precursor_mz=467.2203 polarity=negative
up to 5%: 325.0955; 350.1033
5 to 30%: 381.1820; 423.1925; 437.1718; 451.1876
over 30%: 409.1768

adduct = [M-H]-
formula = C27H28N6O2
fragments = 451.1876 C26H23N6O2-; 437.1718 C25H21N6O2-; 423.1925 C25H23N6O-; 409.1768 C24H21N6O-; 381.1820 C23H21N6-
smiles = c1cc(-c2nc3ccc(-c4nc5ccc(N6CCN(C)CC6)cc5[nH]4)cc3[nH]2)cc(OC)c1OC
instrument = Orbitrap ID-X
collision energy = 60% (normalized)
